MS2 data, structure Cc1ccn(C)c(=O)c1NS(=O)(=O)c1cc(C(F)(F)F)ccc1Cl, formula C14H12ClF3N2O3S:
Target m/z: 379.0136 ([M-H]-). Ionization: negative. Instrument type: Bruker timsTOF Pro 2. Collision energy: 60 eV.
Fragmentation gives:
[
122.048(100.0)
131.012(2.7)
137.072(37.0)
178.992(6.0)
194.983(2.7)
]
CCS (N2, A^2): 174.9
